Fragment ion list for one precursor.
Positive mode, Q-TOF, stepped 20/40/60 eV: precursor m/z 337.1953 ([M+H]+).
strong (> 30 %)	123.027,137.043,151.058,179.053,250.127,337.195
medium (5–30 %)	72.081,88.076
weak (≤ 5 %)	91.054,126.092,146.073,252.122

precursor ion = C18H29N2O2S+
fragments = 250.127 C14H20NOS+, 179.053 C10H11OS+, 151.058 C9H11S+, 137.043 C8H9S+, 123.027 C7H7S+
neutral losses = C4H9NO (morpholine) to 250.127
formula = C18H28N2O2S
groups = amide, tertiary amine, thioether, benzene ring, morpholine
smiles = Cc1ccc(SCCC(=O)NCC(C)(C)N2CCOCC2)cc1
name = N-[2-methyl-2-(morpholin-4-yl)propyl]-3-[(4-methylphenyl)sulfanyl]propanamide
